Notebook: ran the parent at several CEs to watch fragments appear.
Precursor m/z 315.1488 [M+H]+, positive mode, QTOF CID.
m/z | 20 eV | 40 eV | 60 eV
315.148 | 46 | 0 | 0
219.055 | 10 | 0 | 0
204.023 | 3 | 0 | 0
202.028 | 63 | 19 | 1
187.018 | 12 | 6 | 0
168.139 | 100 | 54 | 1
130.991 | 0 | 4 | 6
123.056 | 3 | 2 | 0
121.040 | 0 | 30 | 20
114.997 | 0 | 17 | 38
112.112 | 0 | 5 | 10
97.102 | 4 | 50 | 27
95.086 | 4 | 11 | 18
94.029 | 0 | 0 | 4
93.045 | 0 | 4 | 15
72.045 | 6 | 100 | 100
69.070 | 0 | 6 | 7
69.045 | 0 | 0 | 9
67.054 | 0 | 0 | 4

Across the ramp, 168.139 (C10H18NO+) is the base peak at the low end and 72.045 (C3H6NO+) at the high end.
fragments: 202.028 C6H8N3O3S+, 187.018 C6H7N2O3S+, 168.139 C10H18NO+, 121.040 C6H5N2O+, 114.997 C3H3N2OS+, 97.102 C7H13+, 95.086 C7H11+, 93.045 C5H5N2+
formula: C13H22N4O3S
smiles: CC1CCCC(NC(=O)CCn2cc(S(N)(=O)=O)cn2)C1
